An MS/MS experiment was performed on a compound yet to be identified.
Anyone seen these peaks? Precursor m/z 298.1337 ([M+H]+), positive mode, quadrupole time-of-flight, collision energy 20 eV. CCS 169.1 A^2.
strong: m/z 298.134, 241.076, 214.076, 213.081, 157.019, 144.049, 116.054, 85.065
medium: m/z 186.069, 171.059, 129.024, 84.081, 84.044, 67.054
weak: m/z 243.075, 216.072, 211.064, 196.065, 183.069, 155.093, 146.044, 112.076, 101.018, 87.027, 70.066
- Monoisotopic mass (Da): 297.1259
- Precursor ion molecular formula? C12H20N5O2S+
- Formula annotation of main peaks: 241.076 C9H13N4O2S+; 214.076 C7H12N5OS+; 213.081 C8H13N4OS+; 144.049 C6H10NOS+; 85.065 C5H9O+
- Identify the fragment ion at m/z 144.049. C6H10NOS+
- Single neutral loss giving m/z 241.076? C3H7N
- Predicted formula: C12H19N5O2S
- How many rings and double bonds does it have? 6
- Substructure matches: amide; thioether
- Annotation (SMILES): N(CC=C)C(=O)C(C)Sc1nnnn1C1CCOCC1
